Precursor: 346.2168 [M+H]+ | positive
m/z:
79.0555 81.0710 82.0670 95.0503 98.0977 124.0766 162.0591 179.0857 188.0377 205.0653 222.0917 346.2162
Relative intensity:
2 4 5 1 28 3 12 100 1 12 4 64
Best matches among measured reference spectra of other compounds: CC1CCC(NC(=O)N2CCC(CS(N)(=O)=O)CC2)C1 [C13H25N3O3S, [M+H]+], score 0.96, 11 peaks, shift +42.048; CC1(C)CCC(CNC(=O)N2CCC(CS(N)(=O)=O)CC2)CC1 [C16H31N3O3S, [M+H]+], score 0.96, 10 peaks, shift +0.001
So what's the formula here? C16H31N3O3S
Which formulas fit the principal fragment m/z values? 162.0591 C6H12NO2S+, 124.0766 C7H10NO+, 98.0977 C6H12N+, 82.0670 C5H8N+, 81.0710 C6H9+
Structure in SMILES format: CC(CC1CCCCC1)NC(=O)N1CCC(CS(N)(=O)=O)CC1
Instrument: Bruker timsTOF Pro 2
Energy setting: stepped 20/40/60 eV
CCS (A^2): 184.5
